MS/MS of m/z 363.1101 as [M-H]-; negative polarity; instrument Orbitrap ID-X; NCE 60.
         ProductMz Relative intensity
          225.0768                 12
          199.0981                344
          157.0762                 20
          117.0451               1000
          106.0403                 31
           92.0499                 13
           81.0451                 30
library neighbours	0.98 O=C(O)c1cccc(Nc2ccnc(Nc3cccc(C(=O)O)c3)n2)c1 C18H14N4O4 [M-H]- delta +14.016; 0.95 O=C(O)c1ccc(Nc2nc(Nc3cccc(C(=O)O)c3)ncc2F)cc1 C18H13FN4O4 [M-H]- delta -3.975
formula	C19H16N4O4
smiles	Cc1cc(Nc2ccccc2C(=O)O)nc(Nc2cccc(C(=O)O)c2)n1
